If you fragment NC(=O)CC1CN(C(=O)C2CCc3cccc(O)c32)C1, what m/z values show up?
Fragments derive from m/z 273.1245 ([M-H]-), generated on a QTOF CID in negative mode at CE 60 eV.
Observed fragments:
MINOR, below 5%: 82.0304 [C4H4NO-]
MODERATE, 5-30%: 102.0482 [C8H6-], 103.0555 [C8H7-]
MAJOR, above 30% of base peak: 130.0431 [C9H6O-], 131.0504 [C9H7O-], 133.0665 [C9H9O-]
